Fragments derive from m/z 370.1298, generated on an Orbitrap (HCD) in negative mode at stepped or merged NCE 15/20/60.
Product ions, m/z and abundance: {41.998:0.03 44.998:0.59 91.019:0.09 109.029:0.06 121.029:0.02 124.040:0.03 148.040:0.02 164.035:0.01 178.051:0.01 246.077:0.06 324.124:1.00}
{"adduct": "[M+HCOO]-", "formula": "C19H19NO4", "smiles": "O=C(NCC(O)(c1ccccc1)C1CC1)c1ccc2c(c1)OCO2"}
